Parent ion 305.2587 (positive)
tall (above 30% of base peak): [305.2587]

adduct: [M+H]+
formula: C19H32N2O
precursor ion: C19H33N2O+
groups: secondary amine, tertiary amine, benzene ring, piperazine
smiles: CC(C)(C)c1ccccc1OCCCCCN1CCNCC1
instrument: Orbitrap ID-X
collision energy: NCE 20
